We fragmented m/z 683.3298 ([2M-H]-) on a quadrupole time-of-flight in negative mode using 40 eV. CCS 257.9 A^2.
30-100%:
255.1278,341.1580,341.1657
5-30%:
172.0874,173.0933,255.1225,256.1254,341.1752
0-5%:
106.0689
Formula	C18H22N4O3
Smiles	Cc1ccc(-n2nnc(C(=O)N(CC(C)C(=O)O)C3CC3)c2C)cc1
